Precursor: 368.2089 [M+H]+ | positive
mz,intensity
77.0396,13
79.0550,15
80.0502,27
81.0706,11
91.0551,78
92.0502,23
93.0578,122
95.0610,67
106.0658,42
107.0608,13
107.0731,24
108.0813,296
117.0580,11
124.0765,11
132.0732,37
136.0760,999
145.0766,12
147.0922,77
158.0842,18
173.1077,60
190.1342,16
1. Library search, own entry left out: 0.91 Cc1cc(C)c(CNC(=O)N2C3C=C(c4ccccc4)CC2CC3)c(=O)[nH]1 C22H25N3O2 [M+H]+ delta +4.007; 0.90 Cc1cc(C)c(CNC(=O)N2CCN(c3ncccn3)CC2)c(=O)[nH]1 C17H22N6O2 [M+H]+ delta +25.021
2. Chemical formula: C20H25N5O2
3. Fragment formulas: 173.1077 C11H13N2+; 147.0922 C9H11N2+; 136.0760 C8H10NO+; 108.0813 C7H10N+; 106.0658 C7H8N+; 95.0610 C5H7N2+; 93.0578 C6H7N+; 91.0551 C7H7+
4. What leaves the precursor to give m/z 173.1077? C9H13N3O2
5. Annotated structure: Cc1cc(C)c(CNC(=O)N2C3C=C(c4ccnn4C)CC2CC3)c(=O)[nH]1
6. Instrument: Bruker timsTOF Pro 2
7. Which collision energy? 60 eV
8. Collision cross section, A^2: 192.2
